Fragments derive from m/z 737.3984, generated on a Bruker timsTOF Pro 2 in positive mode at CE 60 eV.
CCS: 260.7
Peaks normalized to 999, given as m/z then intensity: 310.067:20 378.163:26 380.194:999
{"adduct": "[2M+Na]+", "formula": "C20H27N3O3", "precursor_ion": "C40H54N6NaO6+"}
